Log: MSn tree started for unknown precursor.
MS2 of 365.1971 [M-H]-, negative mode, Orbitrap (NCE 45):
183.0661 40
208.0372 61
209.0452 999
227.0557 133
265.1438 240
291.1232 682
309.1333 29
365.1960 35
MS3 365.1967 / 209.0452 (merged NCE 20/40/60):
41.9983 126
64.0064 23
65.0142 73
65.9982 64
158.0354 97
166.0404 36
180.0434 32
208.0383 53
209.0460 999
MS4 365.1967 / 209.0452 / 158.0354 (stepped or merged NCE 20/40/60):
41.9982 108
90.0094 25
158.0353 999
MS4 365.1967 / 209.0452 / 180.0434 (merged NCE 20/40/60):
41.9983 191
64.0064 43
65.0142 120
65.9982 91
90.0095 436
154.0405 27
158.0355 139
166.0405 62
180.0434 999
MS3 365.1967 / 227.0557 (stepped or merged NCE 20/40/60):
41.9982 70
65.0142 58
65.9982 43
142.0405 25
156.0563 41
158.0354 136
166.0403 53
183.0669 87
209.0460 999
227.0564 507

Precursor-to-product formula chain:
C21H25N4O2-, minus C10H20O gives C11H5N4O-, minus C3HN gives C8H4N3O-
C21H25N4O2-, minus C10H20O gives C11H5N4O-, minus CHO gives C10H4N4-
C21H25N4O2-, minus C10H18 gives C11H7N4O2-
1. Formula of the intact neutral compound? C21H26N4O2
2. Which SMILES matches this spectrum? CCC(C)OC(=O)c1c(N)n(C2CCCCC2)c2nc3ccccc3nc12
3. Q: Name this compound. butan-2-yl 2-amino-1-cyclohexylpyrrolo[3,2-b]quinoxaline-3-carboxylate
